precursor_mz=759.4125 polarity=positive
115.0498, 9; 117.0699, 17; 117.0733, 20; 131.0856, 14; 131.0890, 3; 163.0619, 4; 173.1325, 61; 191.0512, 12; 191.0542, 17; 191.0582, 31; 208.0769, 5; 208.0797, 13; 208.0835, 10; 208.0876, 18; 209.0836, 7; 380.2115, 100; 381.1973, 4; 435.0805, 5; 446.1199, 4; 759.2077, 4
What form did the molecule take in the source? [2M+H]+. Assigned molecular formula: C21H25N5O2. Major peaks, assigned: 208.0835 C8H10N5O2+; 191.0582 C8H7N4O2+; 173.1325 C13H17+; 163.0619 C7H7N4O+; 131.0856 C10H11+; 117.0699 C9H9+. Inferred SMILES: Cn1ncc2c(=O)n(CC(=O)NC3CC(C)(C)CCc4ccccc43)cnc21. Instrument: Bruker timsTOF Pro 2. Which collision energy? 20/40/60 eV combined. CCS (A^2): 272.5.
